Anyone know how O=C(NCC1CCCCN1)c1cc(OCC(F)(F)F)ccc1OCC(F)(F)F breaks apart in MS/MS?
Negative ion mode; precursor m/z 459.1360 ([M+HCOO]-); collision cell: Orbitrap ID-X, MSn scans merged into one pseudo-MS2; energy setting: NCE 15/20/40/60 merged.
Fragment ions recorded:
44.9978 (100)
135.0083 (3)
146.0242 (4)
159.0320 (7)
192.0094 (8)
269.0923 (4)
270.1001 (27)
290.1063 (35)
353.1106 (32) C15H15F6N2O-
373.1167 (42) C17H17F4N2O3-
393.1230 (5) C17H18F5N2O3-
413.1292 (34) C17H19F6N2O3-
